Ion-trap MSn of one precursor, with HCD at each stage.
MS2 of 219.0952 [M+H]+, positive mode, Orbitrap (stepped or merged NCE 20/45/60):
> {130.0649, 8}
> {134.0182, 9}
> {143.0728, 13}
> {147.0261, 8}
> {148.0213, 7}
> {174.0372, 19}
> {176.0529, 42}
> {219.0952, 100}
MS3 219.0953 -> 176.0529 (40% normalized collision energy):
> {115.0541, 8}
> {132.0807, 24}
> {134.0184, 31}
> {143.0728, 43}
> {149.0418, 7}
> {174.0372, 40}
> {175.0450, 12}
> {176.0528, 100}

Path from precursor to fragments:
C12H15N2S+ -(C2H5N)-> C10H10NS+
{"formula": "C12H14N2S", "smiles": "c1cc(N2CCNCC2)c2ccsc2c1", "name": "1-(Benzo[b]thiophen-4-yl)piperazine"}
